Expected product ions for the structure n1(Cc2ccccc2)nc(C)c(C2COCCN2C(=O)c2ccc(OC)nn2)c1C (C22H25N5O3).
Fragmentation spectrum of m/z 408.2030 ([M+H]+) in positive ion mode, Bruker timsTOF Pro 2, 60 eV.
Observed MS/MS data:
65.0386 4
81.0446 4 C4H5N2+
82.0287 2 C4H4NO+
91.0543 100 C7H7+
109.0399 16 C5H5N2O+
136.0509 12 C6H6N3O+
137.0350 15 C6H5N2O2+
180.0769 5 C8H10N3O2+
Collision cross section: 202.3
